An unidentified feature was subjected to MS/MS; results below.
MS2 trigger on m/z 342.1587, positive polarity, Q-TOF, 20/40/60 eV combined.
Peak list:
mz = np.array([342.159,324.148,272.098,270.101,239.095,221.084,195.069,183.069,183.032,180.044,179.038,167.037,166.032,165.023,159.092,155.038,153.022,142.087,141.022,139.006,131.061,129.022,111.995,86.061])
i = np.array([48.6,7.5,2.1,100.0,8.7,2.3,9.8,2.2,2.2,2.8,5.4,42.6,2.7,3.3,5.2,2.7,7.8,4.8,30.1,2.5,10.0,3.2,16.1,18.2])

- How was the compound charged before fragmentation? [M+H]+
- MolecularFormula: C16H24ClN3O3
- Inferred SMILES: CN(C)C(=O)COCC1CN(c2ncccc2Cl)CC(C)(C)O1
